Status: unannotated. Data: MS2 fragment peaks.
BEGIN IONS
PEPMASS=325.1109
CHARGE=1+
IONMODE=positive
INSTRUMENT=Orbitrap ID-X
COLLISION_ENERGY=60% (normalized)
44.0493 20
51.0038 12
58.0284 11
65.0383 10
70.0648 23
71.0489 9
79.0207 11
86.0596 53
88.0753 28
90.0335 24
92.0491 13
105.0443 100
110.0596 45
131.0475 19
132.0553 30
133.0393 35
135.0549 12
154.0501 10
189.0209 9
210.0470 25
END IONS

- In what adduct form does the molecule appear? [M+H]+
- Monoisotopic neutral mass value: 324.1034
- Determine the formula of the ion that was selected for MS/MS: C14H15F2N4O3+
- Assign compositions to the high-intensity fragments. 210.0470 C9H6F2N3O+; 133.0393 C7H5N2O+; 132.0553 C7H6N3+; 105.0443 C6H5N2+; 90.0335 C6H4N+; 88.0753 C4H10NO+; 86.0596 C4H8NO+; 70.0648 C4H8N+
- What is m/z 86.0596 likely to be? C4H8NO+
- Product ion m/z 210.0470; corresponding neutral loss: C5H9NO2
- Neutral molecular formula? C14H14F2N4O3
- What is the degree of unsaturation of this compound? 9
- Identify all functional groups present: urea; benzene ring
- SMILES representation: O=C(Nc1ccc(-c2noc(C(F)F)n2)cc1)N1CCCCO1
